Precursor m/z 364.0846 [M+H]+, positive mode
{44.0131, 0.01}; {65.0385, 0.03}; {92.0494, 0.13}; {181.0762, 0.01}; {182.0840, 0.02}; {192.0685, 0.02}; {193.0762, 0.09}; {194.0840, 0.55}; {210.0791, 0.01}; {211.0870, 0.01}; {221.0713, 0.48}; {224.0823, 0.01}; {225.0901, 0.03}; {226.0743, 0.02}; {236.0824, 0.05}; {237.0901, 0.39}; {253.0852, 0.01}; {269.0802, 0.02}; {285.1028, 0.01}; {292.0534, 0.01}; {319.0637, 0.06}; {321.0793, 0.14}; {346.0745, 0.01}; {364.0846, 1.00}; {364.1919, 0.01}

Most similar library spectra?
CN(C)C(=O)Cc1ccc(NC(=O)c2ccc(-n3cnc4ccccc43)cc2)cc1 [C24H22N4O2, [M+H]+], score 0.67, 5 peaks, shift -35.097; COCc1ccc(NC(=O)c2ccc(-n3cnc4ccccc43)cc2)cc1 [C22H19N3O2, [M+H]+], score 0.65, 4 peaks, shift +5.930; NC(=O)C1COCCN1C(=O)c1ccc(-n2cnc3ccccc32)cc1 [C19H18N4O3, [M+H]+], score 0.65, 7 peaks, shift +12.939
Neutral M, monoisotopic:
363.0775
Which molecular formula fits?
C20H14ClN3O2
Classification:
Organoheterocyclic compounds > Benzimidazoles > Phenylbenzimidazoles
What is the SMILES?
NC(=O)c1ccc2nc(-c3ccc(Oc4ccc(Cl)cc4)cc3)[nH]c2c1
Instrument:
Orbitrap ID-X
Collision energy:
stepped or merged NCE 15/20/60
